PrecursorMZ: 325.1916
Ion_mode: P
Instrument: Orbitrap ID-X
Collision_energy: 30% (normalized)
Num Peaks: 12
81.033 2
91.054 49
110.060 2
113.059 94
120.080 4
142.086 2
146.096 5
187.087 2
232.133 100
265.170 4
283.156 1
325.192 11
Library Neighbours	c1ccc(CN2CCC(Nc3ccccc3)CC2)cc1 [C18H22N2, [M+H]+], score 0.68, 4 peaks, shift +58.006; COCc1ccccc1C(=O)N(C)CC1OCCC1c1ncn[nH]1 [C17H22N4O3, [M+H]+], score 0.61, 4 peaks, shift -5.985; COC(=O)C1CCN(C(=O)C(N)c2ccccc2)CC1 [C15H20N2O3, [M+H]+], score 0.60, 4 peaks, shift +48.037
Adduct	[M+H]+
Formula	C20H24N2O2
Smiles	COC(=O)C1(Nc2ccccc2)CCN(Cc2ccccc2)CC1
